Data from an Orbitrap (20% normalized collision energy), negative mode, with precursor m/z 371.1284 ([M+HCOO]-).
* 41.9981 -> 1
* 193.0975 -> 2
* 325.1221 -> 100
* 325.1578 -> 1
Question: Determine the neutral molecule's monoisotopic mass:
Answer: 326.1300
Question: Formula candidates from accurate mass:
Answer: C15H22N2O4S (+0.5 ppm), C10H20ClF5N4 (+1.6 ppm), C12H20F6O3 (-4.5 ppm); 28 CHNOPSFCl formulas within 5 ppm
Question: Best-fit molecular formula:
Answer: C15H22N2O4S
Question: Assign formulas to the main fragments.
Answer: 325.1221 C15H21N2O4S-
Question: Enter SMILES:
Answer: c1c(C(=O)NC2(C)CCS(=O)(=O)C2)cc(CC(C)C)[nH]c1=O
